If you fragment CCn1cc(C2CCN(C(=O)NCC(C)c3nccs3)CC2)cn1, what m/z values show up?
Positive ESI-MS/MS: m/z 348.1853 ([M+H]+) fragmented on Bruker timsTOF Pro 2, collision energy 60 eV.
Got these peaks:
peaks:
  126.0377: 100
  98.0065: 40
  109.0766: 23
  113.0298: 14
  112.0221: 12
  169.0436: 12
  84.0815: 10
  81.0454: 8
  135.0923: 5
  86.0067: 4
  121.0765: 4
  93.0578: 4
Ion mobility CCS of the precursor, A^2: 190.6
